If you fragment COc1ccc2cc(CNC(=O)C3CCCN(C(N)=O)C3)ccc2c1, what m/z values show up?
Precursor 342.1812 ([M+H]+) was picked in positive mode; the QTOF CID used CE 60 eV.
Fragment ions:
+++ > 30 %: m/z 128.0625 [C10H8+], 171.0812 [C12H11O+]
++ 5–30 %: m/z 156.0578
+ ≤ 5 %: m/z 127.0546 [C10H7+], 141.0703 [C11H9+]
